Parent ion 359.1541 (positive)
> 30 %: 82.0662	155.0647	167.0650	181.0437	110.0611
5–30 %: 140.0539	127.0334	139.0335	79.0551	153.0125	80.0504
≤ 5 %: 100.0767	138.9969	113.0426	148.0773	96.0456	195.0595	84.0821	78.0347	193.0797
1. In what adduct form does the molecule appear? [M+H]+
2. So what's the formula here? C18H22N4O2S
3. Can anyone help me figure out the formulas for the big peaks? 167.0650 C8H11N2S+; 155.0647 C7H11N2S+; 82.0662 C5H8N+
4. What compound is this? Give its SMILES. O=C(CN1CCC(Oc2ccccn2)C1)Nc1nc2c(s1)CCCC2
5. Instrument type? Bruker timsTOF Pro 2
6. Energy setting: 60 eV
7. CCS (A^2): 187.0
